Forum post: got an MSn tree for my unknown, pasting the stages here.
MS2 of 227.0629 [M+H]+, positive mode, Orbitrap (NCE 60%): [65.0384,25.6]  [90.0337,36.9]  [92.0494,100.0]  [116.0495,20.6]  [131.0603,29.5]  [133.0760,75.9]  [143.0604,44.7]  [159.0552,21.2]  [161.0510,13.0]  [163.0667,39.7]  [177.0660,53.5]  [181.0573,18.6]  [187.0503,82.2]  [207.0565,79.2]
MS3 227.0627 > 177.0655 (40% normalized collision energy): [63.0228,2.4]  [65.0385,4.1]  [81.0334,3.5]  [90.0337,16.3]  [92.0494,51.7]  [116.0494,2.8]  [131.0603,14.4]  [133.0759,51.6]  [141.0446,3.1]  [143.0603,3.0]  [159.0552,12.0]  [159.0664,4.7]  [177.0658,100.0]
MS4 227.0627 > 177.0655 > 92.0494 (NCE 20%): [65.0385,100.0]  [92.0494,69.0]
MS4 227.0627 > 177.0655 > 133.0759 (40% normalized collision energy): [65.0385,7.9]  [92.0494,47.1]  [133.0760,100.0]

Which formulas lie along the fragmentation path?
C10H9F2N2O2+ -(CF2)-> C9H9N2O2+ -(CO2)-> C8H9N2+
What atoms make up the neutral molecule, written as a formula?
C10H8F2N2O2
Which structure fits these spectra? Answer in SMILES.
Cn1c(C(F)F)nc2cc(C(=O)O)ccc21
So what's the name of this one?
2-(difluoromethyl)-1-methyl-1H-1,3-benzodiazole-5-carboxylic acid
